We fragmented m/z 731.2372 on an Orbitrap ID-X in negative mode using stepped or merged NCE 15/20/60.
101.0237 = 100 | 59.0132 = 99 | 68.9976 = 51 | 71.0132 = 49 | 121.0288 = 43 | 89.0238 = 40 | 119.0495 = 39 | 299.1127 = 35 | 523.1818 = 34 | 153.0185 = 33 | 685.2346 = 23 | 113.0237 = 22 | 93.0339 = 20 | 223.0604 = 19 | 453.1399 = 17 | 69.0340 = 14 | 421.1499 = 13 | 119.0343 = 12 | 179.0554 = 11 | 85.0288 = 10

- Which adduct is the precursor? [M+HCOO]-
- Elemental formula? C31H42O17
- NP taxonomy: Terpenoids / Monoterpenoids / Secoiridoid monoterpenoids
- Any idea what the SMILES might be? CC=C1C(OC2OC(CO)C(O)C(O)C2O)OC=C(C(=O)OC)C1CC(=O)OCC1OC(OCCc2ccc(O)cc2)C(O)C(O)C1O
- So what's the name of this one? Nuezhenide
- Family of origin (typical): Oleaceae
